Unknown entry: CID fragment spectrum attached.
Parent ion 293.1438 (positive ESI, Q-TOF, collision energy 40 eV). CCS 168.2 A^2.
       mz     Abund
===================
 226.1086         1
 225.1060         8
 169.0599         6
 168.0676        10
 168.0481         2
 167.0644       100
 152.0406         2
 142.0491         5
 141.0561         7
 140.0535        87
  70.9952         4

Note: [M+H]+ assumed; M = 293.1438 - 1.0073 = 292.1365 Da.
At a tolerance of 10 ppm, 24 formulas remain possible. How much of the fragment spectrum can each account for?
C11H21FN4O2S -1.4 ppm, 98%
C14H20N4OS +2.5 ppm, 96%
C10H20N4O6 -6.0 ppm, 90%
C11H18F2N4O3 +6.3 ppm, 95%
C14H20N4OS and C11H21FN4O2S explain the fragments about equally well. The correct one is C14H20N4OS (+2.5 ppm, RDBE 7).
Annotated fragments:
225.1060 C11H17N2OS+, loss of C3H4N2
167.0644 C8H11N2S+, loss of C6H10N2O
140.0535 C7H10NS+, loss of C7H11N3O
Substructure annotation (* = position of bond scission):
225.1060 *CC(C)NC(=O)Cc1csc(C(C)C)n1
140.0535 *Cc1csc(C(C)C)n1
Record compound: N-[1-(1H-imidazol-1-yl)propan-2-yl]-2-[2-(propan-2-yl)-1,3-thiazol-4-yl]acetamide [C14H20N4OS] CC(Cn1ccnc1)NC(=O)Cc1csc(C(C)C)n1
